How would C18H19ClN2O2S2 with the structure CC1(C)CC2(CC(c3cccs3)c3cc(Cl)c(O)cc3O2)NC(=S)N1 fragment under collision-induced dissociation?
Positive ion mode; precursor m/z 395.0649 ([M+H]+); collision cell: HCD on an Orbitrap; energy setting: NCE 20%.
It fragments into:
strong (>30%): 319.0551 395.0648
medium (5-30%): 157.0789 238.9924 251.0665
